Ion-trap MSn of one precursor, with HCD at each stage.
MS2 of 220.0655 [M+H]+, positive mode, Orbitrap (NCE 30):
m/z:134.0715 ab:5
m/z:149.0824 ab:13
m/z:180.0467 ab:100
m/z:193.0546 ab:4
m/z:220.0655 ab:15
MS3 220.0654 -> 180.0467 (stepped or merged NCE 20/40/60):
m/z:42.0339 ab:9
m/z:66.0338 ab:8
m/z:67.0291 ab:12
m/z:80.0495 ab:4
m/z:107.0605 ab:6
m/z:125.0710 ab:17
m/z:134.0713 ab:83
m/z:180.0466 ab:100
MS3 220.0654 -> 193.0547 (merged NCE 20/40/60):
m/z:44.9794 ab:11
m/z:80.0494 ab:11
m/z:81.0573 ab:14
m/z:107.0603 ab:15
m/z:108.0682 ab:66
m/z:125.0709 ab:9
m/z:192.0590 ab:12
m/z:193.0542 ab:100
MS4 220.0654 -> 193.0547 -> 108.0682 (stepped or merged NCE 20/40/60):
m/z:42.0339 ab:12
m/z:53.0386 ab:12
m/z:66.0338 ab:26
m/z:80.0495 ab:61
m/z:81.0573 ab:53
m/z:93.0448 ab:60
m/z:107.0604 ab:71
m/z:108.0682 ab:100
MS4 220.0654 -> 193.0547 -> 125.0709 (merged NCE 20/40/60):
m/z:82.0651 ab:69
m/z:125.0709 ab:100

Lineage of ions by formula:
C9H10N5S+ -(C2H2N)-> C7H8N4S+
C9H10N5S+ -(CHN)-> C8H9N4S+
Give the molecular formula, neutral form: C9H9N5S
SMILES: Cc1cc(C)n2nc(SCC#N)nc2n1
